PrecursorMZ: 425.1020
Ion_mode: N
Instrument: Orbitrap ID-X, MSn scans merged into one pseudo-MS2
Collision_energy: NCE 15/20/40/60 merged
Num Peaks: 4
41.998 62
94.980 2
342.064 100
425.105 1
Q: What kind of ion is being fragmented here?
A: [M-H]-
Q: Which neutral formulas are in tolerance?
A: C12H20F5N4O5P (+0.3 ppm), C21H19ClN4O4 (-0.5 ppm), C16H19ClF4N4O3 (+2.6 ppm), C18H20ClFN4O5 (-3.2 ppm), C22H22N2O3S2 (+4.9 ppm); 135 CHNOPSFCl formulas within 5 ppm
Q: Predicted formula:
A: C21H19ClN4O4
Q: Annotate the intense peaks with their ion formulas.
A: 342.064 C17H13ClN3O3-; 41.998 CNO-
Q: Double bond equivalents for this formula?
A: 14
Q: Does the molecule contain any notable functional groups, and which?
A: amide, methoxy, urea, benzene ring, pyridine, aryl chloride
Q: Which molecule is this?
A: Lenvatinib
Q: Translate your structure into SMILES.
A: C1CC1NC(=O)Nc1ccc(Oc2ccnc3cc(OC)c(C(N)=O)cc23)cc1Cl
